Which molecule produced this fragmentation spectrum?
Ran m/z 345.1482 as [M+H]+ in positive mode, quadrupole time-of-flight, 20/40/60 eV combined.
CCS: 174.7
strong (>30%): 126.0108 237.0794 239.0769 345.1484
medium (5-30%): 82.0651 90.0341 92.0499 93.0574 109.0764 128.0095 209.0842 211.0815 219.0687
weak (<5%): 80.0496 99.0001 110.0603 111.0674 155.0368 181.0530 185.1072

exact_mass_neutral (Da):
344.1404
Identify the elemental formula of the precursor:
C18H22ClN4O+
Interpreted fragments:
237.0794 C12H14ClN2O+, 209.0842 C11H14ClN2+, 126.0108 C6H5ClN+
Formula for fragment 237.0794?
C12H14ClN2O+
Loss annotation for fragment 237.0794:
C6H8N2
Deduce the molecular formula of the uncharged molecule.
C18H21ClN4O
Unsaturation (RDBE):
10
Contained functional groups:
amide; tertiary amine; pyridine; piperidine; aryl chloride
Please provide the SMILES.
Cc1ccnc(NC(=O)C2CCN(Cc3ccncc3Cl)CC2)c1
